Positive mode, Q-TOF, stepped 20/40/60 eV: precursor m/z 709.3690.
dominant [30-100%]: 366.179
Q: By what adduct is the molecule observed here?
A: [2M+Na]+
Q: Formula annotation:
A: C19H25N3O3
Q: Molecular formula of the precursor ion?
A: C38H50N6NaO6+
